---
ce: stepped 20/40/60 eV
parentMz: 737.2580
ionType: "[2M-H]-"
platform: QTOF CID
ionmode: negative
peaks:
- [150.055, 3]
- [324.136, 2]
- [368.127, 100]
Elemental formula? C19H19N3O5
Key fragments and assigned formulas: 368.127 C19H18N3O5-
What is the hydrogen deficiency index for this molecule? 12
Functional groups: amide, phenol, carbamate, benzene ring
Deduced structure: CC(=O)Nc1ccc(O)c(C(=O)NCc2cccc(N3CCOC3=O)c2)c1
